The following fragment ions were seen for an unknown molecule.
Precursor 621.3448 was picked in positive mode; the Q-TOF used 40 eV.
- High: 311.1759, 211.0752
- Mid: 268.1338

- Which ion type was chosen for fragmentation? [2M+H]+
- What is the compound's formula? C19H22N2O2
- Compound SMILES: O=C(c1ccc(COc2ccccc2)cc1)N1CCCNCC1
